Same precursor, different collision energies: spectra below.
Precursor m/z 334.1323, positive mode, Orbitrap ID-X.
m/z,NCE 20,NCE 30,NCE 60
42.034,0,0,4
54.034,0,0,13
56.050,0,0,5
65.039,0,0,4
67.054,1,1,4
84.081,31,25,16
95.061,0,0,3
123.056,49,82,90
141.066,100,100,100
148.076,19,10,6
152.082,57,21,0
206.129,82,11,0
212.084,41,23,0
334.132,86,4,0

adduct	[M+H]+
fragments	212.084 C11H15ClNO+, 206.129 C11H16N3O+, 152.082 C7H10N3O+, 148.076 C9H10NO+, 123.056 C6H7N2O+, 84.081 C5H10N+, 54.034 C3H4N+
formula	C17H20ClN3O2
smiles	Cc1[nH]nc(C(=O)N2CCC(Oc3ccccc3Cl)CC2)c1C
